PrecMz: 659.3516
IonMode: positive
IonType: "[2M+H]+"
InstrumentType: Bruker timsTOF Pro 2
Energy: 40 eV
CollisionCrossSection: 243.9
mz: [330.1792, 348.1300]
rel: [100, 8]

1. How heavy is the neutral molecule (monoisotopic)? 329.1715
2. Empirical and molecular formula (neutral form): C16H22F3N3O
